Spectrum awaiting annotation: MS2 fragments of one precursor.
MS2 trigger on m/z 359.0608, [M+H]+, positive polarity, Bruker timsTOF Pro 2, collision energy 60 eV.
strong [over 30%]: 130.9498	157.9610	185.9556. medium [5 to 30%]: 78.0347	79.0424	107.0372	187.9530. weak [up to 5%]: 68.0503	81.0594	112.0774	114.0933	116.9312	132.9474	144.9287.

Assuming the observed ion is [M+H]+, M is 359.0608 - 1.0073 = 358.0535 Da.
Allowing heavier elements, C14H19BrN2O4 fits at +2.0 ppm (RDBE 6).
Assign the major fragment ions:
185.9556 C6H5BrNO+, loss of C8H15NO3
157.9610 C5H5BrN+, loss of C9H15NO4
107.0372 C6H5NO+, loss of C8H15BrNO3
79.0424 C5H5N+, loss of C9H15BrNO4
78.0347 C5H4N+, loss of C9H16BrNO4
Putative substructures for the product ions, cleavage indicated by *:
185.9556 *C(=O)c1cc(Br)cn1C
157.9610 *c1cc(Br)cn1C
107.0372 *C(=O)c1cc(*)cn1C
79.0424 *c1cc(*)n(C)c1
Annotated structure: 3-[1-(4-bromo-1-methyl-1H-pyrrol-2-yl)-N-[(oxolan-2-yl)methyl]formamido]propanoic acid (C14H19BrN2O4), Cn1cc(Br)cc1C(=O)N(CCC(=O)O)CC1CCCO1
